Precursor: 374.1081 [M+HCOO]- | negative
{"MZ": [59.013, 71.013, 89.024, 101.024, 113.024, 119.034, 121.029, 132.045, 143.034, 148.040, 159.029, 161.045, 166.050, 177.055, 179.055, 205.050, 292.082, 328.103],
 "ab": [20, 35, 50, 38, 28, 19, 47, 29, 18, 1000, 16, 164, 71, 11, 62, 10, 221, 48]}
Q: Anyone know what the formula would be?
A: C14H19NO8
Q: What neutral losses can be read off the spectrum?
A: CH2O2 (formic acid from the adduct) to 328.103
Q: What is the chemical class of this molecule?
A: Organic oxygen compounds > Organooxygen compounds
Q: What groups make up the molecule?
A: alcohol; nitrile; glycoside
Q: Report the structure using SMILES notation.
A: N#CC=C1C=CC(O)C(O)C1OC1OC(CO)C(O)C(O)C1O
Q: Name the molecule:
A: Lithospermoside
Q: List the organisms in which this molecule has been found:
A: Semiaquilegia adoxoides, Purshia mexicana, Tylosema fassoglense, Tylosema esculentum
Q: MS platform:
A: Orbitrap ID-X
Q: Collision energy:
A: NCE 15
